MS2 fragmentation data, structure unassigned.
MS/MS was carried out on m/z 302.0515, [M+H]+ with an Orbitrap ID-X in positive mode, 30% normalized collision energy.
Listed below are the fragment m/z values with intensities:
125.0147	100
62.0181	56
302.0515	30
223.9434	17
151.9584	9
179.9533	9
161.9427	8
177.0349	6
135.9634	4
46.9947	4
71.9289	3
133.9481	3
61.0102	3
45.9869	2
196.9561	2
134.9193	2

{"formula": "C15H12ClN3S", "groups": "thioether, benzene ring, aryl chloride", "smiles": "Clc1cccc(CSc2ncn(-c3ccccc3)n2)c1"}
